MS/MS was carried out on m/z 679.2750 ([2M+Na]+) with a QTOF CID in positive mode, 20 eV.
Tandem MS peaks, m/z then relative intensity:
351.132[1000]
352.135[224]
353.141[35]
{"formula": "C18H20N2O4", "precursor_ion": "C36H40N4NaO8+", "fragments": "351.132 C18H20N2NaO4+", "rdbe": "10"}
